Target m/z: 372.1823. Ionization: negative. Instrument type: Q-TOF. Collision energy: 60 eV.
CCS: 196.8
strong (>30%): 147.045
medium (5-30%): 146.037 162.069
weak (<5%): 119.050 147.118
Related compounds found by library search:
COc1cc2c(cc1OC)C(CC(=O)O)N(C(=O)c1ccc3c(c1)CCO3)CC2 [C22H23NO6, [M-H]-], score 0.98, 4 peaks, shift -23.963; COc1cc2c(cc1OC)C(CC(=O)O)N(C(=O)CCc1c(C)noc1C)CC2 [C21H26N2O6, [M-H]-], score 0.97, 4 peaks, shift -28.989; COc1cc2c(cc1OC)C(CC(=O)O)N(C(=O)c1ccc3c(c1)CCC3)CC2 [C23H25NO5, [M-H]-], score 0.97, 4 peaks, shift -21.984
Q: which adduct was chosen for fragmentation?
[M-H]-
What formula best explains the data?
C21H27NO5
What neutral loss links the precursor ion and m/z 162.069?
C11H16NO3
SMILES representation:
COc1cc2c(cc1OC)C(CC(=O)O)N(C(=O)CC1C=CCCC1)CC2
Title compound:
2-{2-[2-(cyclohex-2-en-1-yl)acetyl]-6,7-dimethoxy-1,2,3,4-tetrahydroisoquinolin-1-yl}acetic acid
